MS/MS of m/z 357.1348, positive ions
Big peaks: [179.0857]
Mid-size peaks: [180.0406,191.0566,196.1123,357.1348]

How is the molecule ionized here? [M+H]+
Exact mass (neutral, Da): 356.1273
What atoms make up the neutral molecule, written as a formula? C21H16N4O2
Q: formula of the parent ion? C21H17N4O2+
Give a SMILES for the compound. O=C(c1ccc2[nH]c(=O)[nH]c2n1)N1Cc2ccccc2-c2ccccc2C1
Instrument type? Orbitrap ID-X
CE: 20% (normalized)
